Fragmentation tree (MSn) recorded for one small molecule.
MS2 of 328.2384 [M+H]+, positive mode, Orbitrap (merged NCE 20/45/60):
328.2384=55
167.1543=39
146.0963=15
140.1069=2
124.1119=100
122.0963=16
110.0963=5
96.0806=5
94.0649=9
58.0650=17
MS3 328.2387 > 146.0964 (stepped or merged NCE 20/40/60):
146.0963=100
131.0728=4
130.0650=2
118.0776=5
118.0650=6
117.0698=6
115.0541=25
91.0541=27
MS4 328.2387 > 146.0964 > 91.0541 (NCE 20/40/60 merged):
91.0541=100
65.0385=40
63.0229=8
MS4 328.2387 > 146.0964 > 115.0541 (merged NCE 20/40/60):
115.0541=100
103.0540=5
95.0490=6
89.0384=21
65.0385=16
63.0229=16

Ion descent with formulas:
C20H30N3O+ -(C10H18N2O)-> C10H12N+ -(C3H5N)-> C7H7+
C20H30N3O+ -(C10H18N2O)-> C10H12N+ -(CH5N)-> C9H7+
Formula: C20H29N3O
Smiles: CN1CCCC2(CCN(CC(=O)Nc3ccc4c(c3)CCC4)C2)C1
